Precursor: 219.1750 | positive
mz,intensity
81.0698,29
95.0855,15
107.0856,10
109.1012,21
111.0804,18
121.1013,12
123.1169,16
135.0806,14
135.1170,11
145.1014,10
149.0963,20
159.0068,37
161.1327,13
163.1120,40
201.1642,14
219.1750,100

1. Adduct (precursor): [M+H]+
2. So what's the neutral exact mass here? 218.1671
3. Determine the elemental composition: C15H22O
4. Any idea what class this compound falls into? Lipids and lipid-like molecules > Prenol lipids > Sesquiterpenoids
5. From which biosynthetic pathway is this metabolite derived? Terpenoids / Sesquiterpenoids / Eremophilane sesquiterpenoids
6. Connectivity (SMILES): C=C(C)C1CCC2=CC(=O)CC(C)C2(C)C1
7. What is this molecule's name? Nootkatone
8. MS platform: Orbitrap ID-X
9. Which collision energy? 20% (normalized)
